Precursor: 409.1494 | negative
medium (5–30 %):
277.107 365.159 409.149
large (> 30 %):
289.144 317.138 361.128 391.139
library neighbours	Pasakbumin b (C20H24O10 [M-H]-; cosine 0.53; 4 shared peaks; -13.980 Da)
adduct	[M-H]-
candidate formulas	C26H28Cl2 (-0.3 ppm), C21H27FO5S (+0.9 ppm), C20H26O9 (-2.5 ppm), C16H31ClN4O2S2 (-2.5 ppm), C11H20F2N10O5 (-4.7 ppm); 77 CHNOPSFCl formulas within 5 ppm
formula	C20H26O9
precursor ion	C20H25O9-
fragments	391.139 C20H23O8-; 361.128 C19H21O7-; 317.138 C18H21O5-; 289.144 C17H21O4-; 277.107 C15H17O5-
np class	Terpenoids > Triterpenoids
name	13,21-dihydroeurycomanone
smiles	CC1=CC(=O)C(O)C2(C)C1CC1OC(=O)C(O)C3(O)C(C)C(O)C4(O)OCC13C42
main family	Simaroubaceae
instrument	Orbitrap ID-X
collision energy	NCE 15%
